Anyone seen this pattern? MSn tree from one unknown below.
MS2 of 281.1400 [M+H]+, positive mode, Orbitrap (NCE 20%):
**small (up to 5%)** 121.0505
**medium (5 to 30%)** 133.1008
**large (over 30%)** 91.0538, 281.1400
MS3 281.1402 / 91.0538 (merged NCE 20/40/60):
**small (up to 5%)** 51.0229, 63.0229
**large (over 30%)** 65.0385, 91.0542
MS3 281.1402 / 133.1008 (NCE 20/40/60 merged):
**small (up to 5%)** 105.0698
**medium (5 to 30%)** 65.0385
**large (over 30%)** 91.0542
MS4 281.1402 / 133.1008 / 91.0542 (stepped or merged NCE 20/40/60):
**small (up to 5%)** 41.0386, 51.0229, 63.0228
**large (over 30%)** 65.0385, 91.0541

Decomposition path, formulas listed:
C16H17N4O+, minus C9H10N4O gives C7H7+
C16H17N4O+, minus C6H4N4O gives C10H13+, minus C3H6 gives C7H7+
Q: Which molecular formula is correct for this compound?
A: C16H16N4O
Q: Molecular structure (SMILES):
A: CCC(Cc1ccccc1)c1nc(-c2ncccn2)no1
